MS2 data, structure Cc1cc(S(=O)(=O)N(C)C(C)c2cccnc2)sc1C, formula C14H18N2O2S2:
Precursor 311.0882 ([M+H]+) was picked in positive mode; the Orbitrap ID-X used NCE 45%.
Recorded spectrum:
58.065 (6, C3H8N+), 80.049 (6, C5H6N+), 106.065 (20, C7H8N+), 107.073 (16, C7H9N+), 108.080 (20, C7H10N+), 121.076 (100, C7H9N2+), 135.091 (6, C8H11N2+), 174.988 (3, C6H7O2S2+)
